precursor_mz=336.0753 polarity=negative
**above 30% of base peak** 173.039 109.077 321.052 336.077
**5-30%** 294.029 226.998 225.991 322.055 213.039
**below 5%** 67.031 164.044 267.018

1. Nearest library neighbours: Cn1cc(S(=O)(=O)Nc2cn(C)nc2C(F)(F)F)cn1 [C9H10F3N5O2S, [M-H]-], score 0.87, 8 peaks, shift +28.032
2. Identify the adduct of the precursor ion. [M-H]-
3. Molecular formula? C11H14F3N5O2S
4. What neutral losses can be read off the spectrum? CH3 (a methyl radical) to 321.052
5. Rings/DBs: 6
6. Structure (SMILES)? N(c1cn(C)nc1C(F)(F)F)S(=O)(=O)c1cnn(C(C)C)c1
7. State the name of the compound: N-[1-methyl-3-(trifluoromethyl)-1H-pyrazol-4-yl]-1-(propan-2-yl)-1H-pyrazole-4-sulfonamide
8. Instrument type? Bruker timsTOF Pro 2
9. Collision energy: 40 eV
10. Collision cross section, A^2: 172.1
